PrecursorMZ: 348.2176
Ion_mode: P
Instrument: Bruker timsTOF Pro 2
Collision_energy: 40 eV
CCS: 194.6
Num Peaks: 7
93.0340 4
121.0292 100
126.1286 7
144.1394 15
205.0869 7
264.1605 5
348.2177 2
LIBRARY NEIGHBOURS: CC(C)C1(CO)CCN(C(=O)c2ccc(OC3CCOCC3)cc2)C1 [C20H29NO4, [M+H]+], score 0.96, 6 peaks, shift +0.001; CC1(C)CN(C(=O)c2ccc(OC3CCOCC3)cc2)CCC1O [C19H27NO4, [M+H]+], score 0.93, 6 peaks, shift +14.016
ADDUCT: [M+H]+
NEUTRAL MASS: 347.2097
FORMULA: C20H29NO4
FRAGMENTS: 205.0869 C12H13O3+; 144.1394 C8H18NO+; 121.0292 C7H5O2+
SMILES: C(=O)(c1ccc(OC2CCOCC2)cc1)N1CCC(CO)(CCC)C1
